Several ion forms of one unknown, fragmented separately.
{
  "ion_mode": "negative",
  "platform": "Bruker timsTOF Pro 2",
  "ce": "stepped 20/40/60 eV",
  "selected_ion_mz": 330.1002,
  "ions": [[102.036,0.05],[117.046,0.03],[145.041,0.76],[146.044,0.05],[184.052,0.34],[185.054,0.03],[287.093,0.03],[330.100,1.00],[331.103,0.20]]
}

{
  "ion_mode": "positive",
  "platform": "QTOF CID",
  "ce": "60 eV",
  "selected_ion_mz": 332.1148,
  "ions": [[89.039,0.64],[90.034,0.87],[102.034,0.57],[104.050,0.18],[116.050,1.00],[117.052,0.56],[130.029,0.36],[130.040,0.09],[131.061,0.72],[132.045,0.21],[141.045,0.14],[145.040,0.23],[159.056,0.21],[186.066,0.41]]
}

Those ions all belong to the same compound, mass 331.1075 from 330.1002 as [M-H]-, 331.1075 from 332.1148 as [M+H]+.
{"formula": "C18H13N5O2", "fragments": "from the [M-H]- precursor, 184.052 C10H6N3O-; 145.041 C8H5N2O-; 102.036 C7H4N-", "smiles": "c1ccc(-c2cn[nH]c2)cc1NC(=O)c1n[nH]c(=O)c2ccccc12", "name": "4-oxo-N-[3-(1H-pyrazol-4-yl)phenyl]-3,4-dihydrophthalazine-1-carboxamide"}
